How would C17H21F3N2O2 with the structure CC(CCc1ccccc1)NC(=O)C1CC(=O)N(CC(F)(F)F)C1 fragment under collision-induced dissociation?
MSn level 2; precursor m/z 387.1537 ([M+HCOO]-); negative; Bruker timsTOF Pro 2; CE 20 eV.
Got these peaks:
341.1494 999 C17H20F3N2O2-
321.1433 342
230.1187 986 C14H16NO2-
